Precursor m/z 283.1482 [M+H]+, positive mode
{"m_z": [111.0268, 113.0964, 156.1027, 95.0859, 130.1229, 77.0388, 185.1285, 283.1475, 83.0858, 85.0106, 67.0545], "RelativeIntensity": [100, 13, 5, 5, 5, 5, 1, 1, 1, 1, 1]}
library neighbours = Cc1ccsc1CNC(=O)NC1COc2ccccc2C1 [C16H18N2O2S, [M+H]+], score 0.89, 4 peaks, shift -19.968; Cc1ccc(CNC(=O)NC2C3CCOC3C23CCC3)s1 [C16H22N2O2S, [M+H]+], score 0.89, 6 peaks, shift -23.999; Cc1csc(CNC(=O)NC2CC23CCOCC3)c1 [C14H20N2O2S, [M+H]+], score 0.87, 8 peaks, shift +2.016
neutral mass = 282.1402
candidate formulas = C22H18 (+0.3 ppm), C11H23FN2O3S (-1.5 ppm), C12H16F2N6 (+1.7 ppm), C14H22N2O2S (+2.6 ppm), C15H23O3P (+8.7 ppm); 21 CHNOPSFCl formulas within 10 ppm
formula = C14H22N2O2S
rdbe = 5
groups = urea; thiophene
smiles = Cc1ccsc1CNC(=O)NC(C)C1CCOCC1
name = 3-[(3-methylthiophen-2-yl)methyl]-1-[1-(oxan-4-yl)ethyl]urea
instrument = Bruker timsTOF Pro 2
collision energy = stepped 20/40/60 eV
